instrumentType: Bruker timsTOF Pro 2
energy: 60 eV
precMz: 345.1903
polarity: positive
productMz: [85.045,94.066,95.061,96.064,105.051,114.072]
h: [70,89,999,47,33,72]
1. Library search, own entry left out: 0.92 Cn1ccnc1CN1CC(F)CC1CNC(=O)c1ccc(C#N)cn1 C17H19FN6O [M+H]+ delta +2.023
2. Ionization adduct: [M+H]+
3. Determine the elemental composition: C16H23F3N4O
4. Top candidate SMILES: Cn1ccnc1CN1CC(F)CC1CNC(=O)C1CCC(F)(F)C1
